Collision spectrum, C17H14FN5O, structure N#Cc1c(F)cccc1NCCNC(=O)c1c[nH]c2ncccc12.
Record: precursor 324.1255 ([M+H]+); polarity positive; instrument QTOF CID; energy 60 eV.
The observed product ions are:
strong (>30%): 145.0404 117.0453
medium (5-30%): 90.0347 119.0606 131.0607 132.0686
weak (<5%): 92.0500 163.0673
